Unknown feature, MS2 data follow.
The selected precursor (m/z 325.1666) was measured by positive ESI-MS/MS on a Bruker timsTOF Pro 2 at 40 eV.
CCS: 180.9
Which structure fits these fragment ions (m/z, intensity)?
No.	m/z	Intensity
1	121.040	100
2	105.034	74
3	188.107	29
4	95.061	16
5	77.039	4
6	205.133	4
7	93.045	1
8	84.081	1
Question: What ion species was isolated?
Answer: [M+H]+
Question: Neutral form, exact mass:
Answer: 324.1586
Question: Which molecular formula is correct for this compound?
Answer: C18H20N4O2
Question: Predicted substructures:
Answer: amide, urea, benzene ring, pyridine, piperidine
Question: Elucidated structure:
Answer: C(=O)(Nc1ccncc1)NC1CCCN(C(=O)c2ccccc2)C1
